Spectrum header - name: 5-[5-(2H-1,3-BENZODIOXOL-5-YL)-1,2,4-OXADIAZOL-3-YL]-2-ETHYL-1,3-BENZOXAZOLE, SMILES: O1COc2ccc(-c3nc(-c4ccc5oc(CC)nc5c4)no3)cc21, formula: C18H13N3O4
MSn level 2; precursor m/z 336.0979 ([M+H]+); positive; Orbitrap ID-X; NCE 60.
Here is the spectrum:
{"productMz": [65.0382,121.0278,149.0230,173.0710,174.0422,188.0817,189.0657,336.0986], "RelativeIntensity": [5,4,49,19,11,4,100,5], "ion": ["C5H5+","C7H5O2+","","","C9H6N2O2+","C10H10N3O+","","C18H14N3O4+"]}
